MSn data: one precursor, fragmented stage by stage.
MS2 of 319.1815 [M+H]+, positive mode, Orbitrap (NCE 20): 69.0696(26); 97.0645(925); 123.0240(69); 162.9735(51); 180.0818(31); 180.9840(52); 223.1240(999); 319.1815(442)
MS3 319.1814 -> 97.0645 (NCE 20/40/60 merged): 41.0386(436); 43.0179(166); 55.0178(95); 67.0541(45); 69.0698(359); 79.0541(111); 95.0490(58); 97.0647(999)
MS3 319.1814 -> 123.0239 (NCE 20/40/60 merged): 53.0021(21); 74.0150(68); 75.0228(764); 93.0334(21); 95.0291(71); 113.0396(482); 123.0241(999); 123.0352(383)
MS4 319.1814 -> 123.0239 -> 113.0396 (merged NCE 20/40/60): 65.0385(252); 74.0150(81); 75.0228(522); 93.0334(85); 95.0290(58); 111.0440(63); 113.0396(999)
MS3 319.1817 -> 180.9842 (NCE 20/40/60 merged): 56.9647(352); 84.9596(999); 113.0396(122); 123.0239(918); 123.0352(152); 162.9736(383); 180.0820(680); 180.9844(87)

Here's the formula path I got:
C18H24FN2O2+ -(C12H15FN2O)-> C6H9O+
C18H24FN2O2+ -(C11H20N2O)-> C7H4FO+
Formula: C18H23FN2O2
Smiles: CC1(C)CC1C(=O)N1CCCN(C(=O)c2ccc(F)cc2)CC1
